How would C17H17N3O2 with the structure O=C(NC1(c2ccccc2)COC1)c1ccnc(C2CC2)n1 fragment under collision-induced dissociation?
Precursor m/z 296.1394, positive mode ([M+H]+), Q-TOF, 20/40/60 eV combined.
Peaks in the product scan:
-----
[135.0926, 999]
[296.1398, 822] [C17H18N3O2+]
[238.1343, 386] [C15H16N3+]
[119.0612, 98] [C7H7N2+]
[104.0504, 59] [C7H6N+]
[164.0832, 47] [C8H10N3O+]
[265.1211, 33] [C16H15N3O+]
[199.0878, 22]
[77.0393, 21] [C6H5+]
-----
